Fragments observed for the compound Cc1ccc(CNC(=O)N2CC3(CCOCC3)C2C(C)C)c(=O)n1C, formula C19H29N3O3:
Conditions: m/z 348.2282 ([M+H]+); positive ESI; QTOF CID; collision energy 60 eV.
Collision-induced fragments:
| m/z | rel. int. |
|---|---|
| 92.050 | 3 |
| 93.059 | 5 |
| 106.066 | 7 |
| 107.074 | 5 |
| 108.082 | 26 |
| 136.076 | 100 |
